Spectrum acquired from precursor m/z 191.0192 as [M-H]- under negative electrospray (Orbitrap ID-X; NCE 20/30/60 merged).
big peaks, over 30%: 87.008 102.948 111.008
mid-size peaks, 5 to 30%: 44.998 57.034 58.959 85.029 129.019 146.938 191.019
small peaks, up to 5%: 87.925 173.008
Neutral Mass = 192.0270
Precursor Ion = C6H7O7-
Fragments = 129.019 C5H5O4-, 111.008 C5H3O3-, 87.008 C3H3O3-, 85.029 C4H5O2-, 44.998 CHO2-
Formula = C6H8O7
Rdbe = 3
Class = Carboxylic acids and derivatives / Tricarboxylic acids and derivatives
Np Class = Fatty acids / Fatty Acids and Conjugates / Hydroxy fatty acids
Groups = carboxylic acid; alcohol
Smiles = OC(=O)CC(O)(CC(=O)O)C(=O)O
Name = citric acid
